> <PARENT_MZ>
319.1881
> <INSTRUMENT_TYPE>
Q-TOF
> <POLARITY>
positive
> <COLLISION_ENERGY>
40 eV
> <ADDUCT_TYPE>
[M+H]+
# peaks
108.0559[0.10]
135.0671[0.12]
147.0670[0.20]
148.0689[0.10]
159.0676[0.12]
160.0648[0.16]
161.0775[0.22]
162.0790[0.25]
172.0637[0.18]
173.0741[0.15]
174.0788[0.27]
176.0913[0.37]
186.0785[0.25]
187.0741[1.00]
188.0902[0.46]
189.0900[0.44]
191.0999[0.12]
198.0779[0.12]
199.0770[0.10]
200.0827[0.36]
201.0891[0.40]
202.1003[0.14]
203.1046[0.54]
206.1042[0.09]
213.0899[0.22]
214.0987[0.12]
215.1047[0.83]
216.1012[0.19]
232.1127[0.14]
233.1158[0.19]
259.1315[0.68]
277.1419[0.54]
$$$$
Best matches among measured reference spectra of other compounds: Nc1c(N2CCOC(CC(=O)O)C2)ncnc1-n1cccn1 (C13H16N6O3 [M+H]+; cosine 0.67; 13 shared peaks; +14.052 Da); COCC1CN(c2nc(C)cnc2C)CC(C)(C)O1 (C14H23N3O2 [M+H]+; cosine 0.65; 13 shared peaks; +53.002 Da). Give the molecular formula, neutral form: C15H22N6O2. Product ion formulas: 259.1315 C12H15N6O+, 215.1047 C10H11N6+, 203.1046 C9H11N6+. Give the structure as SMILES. c1nc(N2CCOC(COC(C)C)C2)c(N)c(-n2cccn2)n1.
